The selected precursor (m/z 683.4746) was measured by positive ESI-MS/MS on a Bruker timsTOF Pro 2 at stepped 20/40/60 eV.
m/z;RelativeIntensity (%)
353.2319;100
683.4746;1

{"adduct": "[2M+Na]+", "formula": "C19H30N4O", "precursor_ion": "C38H60N8NaO2+", "fragments": "353.2319 C19H30N4NaO+"}
